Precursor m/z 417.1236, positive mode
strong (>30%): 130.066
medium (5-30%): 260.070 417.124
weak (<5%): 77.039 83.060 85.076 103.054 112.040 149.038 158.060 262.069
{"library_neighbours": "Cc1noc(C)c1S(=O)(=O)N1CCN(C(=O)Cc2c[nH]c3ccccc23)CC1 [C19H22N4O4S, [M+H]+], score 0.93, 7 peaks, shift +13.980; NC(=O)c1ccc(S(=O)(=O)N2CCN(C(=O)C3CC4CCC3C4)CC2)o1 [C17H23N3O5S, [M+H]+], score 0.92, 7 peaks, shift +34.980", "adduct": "[M+H]+", "neutral_mass": "416.1154", "candidate_formulas": "C10H19F6N6O3P (+0.7 ppm), C19H20N4O5S (+2.1 ppm), C19H20F4N2O2S (-4.4 ppm), C21H24ClF3OS (-6.1 ppm), C15H30ClN2O3PS2 (+9.4 ppm); 227 CHNOPSFCl formulas within 10 ppm", "formula": "C19H20N4O5S", "smiles": "NC(=O)c1ccc(S(=O)(=O)N2CCN(C(=O)Cc3c[nH]c4ccccc34)CC2)o1", "instrument": "Bruker timsTOF Pro 2", "collision_energy": "stepped 20/40/60 eV", "ccs": "189.9"}
